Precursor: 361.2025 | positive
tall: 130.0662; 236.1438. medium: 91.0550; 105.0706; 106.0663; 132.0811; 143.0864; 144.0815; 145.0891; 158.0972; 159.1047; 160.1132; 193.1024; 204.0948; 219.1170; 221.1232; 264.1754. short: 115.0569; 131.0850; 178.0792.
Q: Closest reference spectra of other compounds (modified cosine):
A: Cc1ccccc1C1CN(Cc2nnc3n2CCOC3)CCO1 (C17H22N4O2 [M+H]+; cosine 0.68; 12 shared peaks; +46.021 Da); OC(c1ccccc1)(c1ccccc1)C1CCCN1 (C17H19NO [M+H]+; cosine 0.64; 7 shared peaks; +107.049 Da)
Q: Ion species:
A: [M+H]+
Q: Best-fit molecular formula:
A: C22H24N4O
Q: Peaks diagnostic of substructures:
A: 91.0550 = benzyl/tropylium
Q: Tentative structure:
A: c12ccccc1CCN(C(=O)C(C)n1cncn1)C(C)C2c1ccccc1
Q: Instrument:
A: Bruker timsTOF Pro 2
Q: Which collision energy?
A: 40 eV
Q: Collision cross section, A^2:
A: 185.4
